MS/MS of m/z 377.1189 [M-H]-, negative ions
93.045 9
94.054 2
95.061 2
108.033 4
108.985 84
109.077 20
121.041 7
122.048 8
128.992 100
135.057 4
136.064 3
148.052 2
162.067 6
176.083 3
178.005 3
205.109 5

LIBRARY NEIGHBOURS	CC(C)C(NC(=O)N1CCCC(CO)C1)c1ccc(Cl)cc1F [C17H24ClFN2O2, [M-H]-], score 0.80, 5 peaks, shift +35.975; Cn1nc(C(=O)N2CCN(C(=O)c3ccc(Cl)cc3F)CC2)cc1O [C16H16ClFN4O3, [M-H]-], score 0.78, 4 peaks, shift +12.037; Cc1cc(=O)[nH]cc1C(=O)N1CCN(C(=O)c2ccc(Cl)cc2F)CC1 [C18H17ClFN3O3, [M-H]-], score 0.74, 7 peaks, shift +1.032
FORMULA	C18H20ClFN4O2
SMILES	CC(C)c1[nH]ncc1C(=O)N1CCN(C(=O)c2ccc(Cl)cc2F)CC1
INSTRUMENT	Bruker timsTOF Pro 2
COLLISION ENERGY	60 eV
CCS	196.6
